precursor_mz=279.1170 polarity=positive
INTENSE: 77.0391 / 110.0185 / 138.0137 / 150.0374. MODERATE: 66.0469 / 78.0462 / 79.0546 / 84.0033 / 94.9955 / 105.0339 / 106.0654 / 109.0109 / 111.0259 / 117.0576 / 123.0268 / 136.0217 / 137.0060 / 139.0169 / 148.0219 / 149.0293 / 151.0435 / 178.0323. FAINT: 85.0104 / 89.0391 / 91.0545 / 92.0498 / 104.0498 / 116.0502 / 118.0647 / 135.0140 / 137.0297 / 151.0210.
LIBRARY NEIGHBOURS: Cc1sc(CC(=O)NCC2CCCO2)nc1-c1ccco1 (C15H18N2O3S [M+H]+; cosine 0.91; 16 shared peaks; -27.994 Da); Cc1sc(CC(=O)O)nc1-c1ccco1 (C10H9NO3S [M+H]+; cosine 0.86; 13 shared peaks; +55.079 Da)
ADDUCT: [M+H]+
NEUTRAL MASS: 278.1089
CANDIDATE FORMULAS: C11H16F6O (-2.9 ppm), C14H18N2O2S (+3.0 ppm), C11H17ClF2N4 (-4.5 ppm), C6H14F4N6O2 (-6.2 ppm), C15H19O3P (+9.1 ppm); 28 CHNOPSFCl formulas within 10 ppm
FORMULA: C14H18N2O2S
PRECURSOR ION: C14H19N2O2S+
FRAGMENTS: 178.0323 C9H8NOS+; 150.0374 C8H8NS+; 149.0293 C8H7NS+
SMILES: CCC(C)NC(=O)Cc1nc(-c2ccco2)c(C)s1
INSTRUMENT: Bruker timsTOF Pro 2
COLLISION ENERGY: 60 eV
